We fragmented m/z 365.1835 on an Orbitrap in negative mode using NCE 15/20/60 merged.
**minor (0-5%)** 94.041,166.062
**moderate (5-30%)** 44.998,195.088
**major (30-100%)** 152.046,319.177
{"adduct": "[M+HCOO]-", "neutral_mass": "320.1848", "candidate_formulas": "C16H24N4O3 (+1.4 ppm), C14H26F2N4S (+2.1 ppm), C13H25FN4O4 (-2.1 ppm), C16H32O2S2 (+2.9 ppm), C11H25ClN8O (+4.1 ppm); 9 CHNOPSFCl formulas within 5 ppm", "formula": "C16H24N4O3", "fragments": "319.177 C16H23N4O3-; 195.088 C8H11N4O2-; 152.046 C6H6N3O2-; 44.998 CHO2-", "neutral_losses": "CH2O2 (formic acid from the adduct) to 319.177", "smiles": "COC(=O)c1nccc(NCCNC(=O)CC2CCCCC2)n1"}
